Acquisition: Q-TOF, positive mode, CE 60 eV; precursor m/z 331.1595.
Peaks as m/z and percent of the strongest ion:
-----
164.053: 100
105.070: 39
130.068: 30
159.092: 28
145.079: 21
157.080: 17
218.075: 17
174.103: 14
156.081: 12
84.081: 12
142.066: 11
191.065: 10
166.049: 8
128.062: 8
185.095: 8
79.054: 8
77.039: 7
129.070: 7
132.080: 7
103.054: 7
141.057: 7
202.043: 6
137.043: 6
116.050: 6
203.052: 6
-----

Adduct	[M+H]+
Formula	C17H22N4OS
Smiles	Cc1ccc(-n2cnnc2SCC(=O)N2CCCCC2)cc1C
